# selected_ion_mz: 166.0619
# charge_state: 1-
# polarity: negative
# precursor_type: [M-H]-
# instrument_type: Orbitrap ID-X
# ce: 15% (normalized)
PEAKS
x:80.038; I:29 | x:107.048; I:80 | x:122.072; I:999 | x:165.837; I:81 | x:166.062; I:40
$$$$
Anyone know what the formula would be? C7H9N3O2
Metabolite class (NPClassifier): Alkaloids; Histidine alkaloids; Imidazole alkaloids
Q: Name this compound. Spinacine
Propose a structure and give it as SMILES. O=C(O)C1Cc2nc[nH]c2CN1
